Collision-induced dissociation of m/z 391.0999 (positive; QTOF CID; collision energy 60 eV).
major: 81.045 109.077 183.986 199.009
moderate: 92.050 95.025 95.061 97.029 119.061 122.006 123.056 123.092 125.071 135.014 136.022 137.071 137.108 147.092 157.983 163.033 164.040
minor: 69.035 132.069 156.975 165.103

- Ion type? [M+H]+
- Deduce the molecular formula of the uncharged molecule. C18H19ClN4O2S
- What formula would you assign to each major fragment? 199.009 C8H8ClN2S+, 183.986 C10H2NOS+, 109.077 C6H9N2+
- Proposed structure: CCn1cc(C2OCCC2C(=O)N(C)c2nc3c(Cl)cccc3s2)cn1
